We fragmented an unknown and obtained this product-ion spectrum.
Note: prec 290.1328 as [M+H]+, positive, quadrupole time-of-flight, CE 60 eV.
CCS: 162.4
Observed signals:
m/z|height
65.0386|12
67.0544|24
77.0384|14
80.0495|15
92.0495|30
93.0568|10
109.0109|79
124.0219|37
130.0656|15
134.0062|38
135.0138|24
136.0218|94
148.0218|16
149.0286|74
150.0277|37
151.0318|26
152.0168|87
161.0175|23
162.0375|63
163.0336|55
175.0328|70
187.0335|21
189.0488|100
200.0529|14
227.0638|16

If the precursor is [M+H]+, then M = 290.1328 - 1.0073 = 289.1255 Da.
Mass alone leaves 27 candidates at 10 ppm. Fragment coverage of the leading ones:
C15H19N3OS +2.2 ppm, 96%
C13H24NO2PS -3.5 ppm, 77%
C12H17F2N3O3 +6.0 ppm, 74%
C8H16FN9S +7.5 ppm, 85%
Result: C15H19N3OS explains the most MS/MS signal at +2.2 ppm, RDBE 8.
The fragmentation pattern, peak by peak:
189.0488 C10H9N2S+, loss of C5H11NO
175.0328 C9H7N2S+, loss of C6H13NO
163.0336 C8H7N2S+, loss of C7H13NO
162.0375 C9H8NS+, loss of C6H12N2O
151.0318 C7H7N2S+, loss of C8H13NO
136.0218 C7H6NS+, loss of C8H14N2O
134.0062 C7H4NS+, loss of C8H16N2O
92.0495 C6H6N+, loss of C9H14N2OS
67.0544 C5H7+, loss of C10H13N3OS
Explained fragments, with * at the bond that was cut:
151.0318 *N(*)c1nc2ccccc2s1
136.0218 *c1nc2ccccc2s1
134.0062 *c1nc2ccccc2s1
So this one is 1-(1,3-benzothiazol-2-yl)-N,N-dimethylpiperidine-3-carboxamide, C15H19N3OS, with SMILES CN(C)C(=O)C1CCCN(c2nc3ccccc3s2)C1.
